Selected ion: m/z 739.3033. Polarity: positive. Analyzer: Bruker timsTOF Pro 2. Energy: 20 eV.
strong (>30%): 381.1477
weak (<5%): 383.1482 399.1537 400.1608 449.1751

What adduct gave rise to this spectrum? [2M+Na]+. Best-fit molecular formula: C17H22N6OS. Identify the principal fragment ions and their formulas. 381.1477 C17H22N6NaOS+.
